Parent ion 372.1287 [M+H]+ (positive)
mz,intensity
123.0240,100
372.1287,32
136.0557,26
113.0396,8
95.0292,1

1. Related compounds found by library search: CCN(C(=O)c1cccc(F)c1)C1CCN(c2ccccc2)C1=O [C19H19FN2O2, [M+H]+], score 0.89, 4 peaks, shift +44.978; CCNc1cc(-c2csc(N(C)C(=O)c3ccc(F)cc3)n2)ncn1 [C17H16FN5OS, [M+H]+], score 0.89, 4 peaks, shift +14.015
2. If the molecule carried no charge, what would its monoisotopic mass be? 371.1216
3. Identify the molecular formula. C18H18FN5OS
4. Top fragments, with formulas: 136.0557 C8H7FN+; 123.0240 C7H4FO+
5. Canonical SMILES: CC(C)Nc1cc(-c2csc(N(C)C(=O)c3ccc(F)cc3)n2)ncn1
6. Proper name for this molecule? FITM
7. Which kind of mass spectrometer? Orbitrap ID-X
8. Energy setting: stepped or merged NCE 20/45/60
